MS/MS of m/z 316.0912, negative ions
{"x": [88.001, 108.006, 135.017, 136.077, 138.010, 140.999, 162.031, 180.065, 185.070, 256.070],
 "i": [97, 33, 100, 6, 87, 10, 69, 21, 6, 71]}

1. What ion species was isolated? [M-H]-
2. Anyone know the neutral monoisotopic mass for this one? 317.0987
3. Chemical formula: C13H14F3N3O3
4. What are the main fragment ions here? 256.070 C11H9F3N3O-, 185.070 C11H9N2O-, 138.010 C5HFN3O-, 135.017 C4H2F3N2-
5. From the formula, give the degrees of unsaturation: 7
6. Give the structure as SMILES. O=C(NC1CC2CC(C(=O)O)CC21)c1[nH]ncc1C(F)(F)F
7. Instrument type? Bruker timsTOF Pro 2
8. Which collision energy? 40 eV
9. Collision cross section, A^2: 173.3
